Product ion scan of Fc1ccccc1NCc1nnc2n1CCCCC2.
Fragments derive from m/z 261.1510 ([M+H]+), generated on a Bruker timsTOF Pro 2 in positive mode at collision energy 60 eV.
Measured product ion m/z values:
69.070	4	C5H9+
77.039	98	C6H5+
79.055	5	C6H7+
80.050	4
82.041	18	C3H4N3+
82.053	4
83.048	96	C3H5N3+
96.056	100	C4H6N3+
104.050	4	C7H6N+
109.064	5	C5H7N3+
110.072	9	C5H8N3+
122.072	41	C6H8N3+
124.056	79	C7H7FN+
136.087	11	C7H10N3+
138.103	33	C7H12N3+
150.103	15	C8H12N3+
CCS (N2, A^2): 159.1
